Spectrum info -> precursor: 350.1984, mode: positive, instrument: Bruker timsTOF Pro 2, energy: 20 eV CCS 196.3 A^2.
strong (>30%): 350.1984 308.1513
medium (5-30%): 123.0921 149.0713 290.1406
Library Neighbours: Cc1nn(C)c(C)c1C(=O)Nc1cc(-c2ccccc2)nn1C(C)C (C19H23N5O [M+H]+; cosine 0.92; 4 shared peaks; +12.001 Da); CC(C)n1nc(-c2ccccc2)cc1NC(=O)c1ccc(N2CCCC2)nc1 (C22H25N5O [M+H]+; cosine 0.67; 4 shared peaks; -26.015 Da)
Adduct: [M+H]+
Candidate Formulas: C14H28ClF4N3 (+1.0 ppm), C9H26ClF2N9O (-1.6 ppm), C20H23N5O (+2.5 ppm), C12H27F4N5S (-3.5 ppm), C19H27NO5 (+6.3 ppm); 27 CHNOPSFCl formulas within 10 ppm
Formula: C20H23N5O
Neutral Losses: C3H6 (propene) to 308.1513
Smiles: CC(C)n1nc(-c2ccccc2)cc1NC(=O)c1ccc(N(C)C)nc1
